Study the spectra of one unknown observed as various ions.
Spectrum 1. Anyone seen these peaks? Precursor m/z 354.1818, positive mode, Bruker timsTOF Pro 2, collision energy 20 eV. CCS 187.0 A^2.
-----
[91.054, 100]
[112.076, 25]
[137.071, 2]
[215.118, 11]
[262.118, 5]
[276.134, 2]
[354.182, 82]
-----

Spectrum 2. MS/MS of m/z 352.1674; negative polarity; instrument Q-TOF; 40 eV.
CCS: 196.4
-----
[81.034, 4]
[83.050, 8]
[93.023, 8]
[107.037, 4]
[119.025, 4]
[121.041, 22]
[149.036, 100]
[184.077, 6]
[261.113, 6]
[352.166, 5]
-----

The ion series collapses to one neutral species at 353.1745 from 354.1818 as [M+H]+; 353.1747 from 352.1674 as [M-H]-.
Q: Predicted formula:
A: C20H23N3O3
Q: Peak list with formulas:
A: from the [M+H]+ precursor, 262.118 C13H16N3O3+; 215.118 C13H15N2O+; 112.076 C6H10NO+; 91.054 C7H7+
Q: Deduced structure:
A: CN1C(=O)CCCC1C(=O)NCc1ccnc(OCc2ccccc2)c1
Q: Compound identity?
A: N-{[2-(benzyloxy)pyridin-4-yl]methyl}-1-methyl-6-oxopiperidine-2-carboxamide
